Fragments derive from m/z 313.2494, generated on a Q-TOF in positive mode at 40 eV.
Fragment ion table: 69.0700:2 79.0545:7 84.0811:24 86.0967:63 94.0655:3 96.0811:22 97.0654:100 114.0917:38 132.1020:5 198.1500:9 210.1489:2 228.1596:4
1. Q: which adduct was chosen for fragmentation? [M+H]+
2. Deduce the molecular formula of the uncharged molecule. C17H32N2O3
3. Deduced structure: CCC(C)C(O)C(=O)NCC1(N2CCCCC2)CCOCC1
4. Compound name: 2-hydroxy-3-methyl-N-{[4-(piperidin-1-yl)oxan-4-yl]methyl}pentanamide
